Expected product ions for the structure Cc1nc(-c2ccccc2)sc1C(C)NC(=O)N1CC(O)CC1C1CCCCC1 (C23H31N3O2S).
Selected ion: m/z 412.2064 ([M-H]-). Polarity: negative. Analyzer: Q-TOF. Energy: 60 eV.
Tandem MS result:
| m/z | rel. int. |
|---|---|
| 70.9962 | 100 |
| 140.0168 | 16 |
| 150.1299 | 3 |
| 166.1241 | 23 |
| 174.0337 | 2 |
| 174.0388 | 2 |
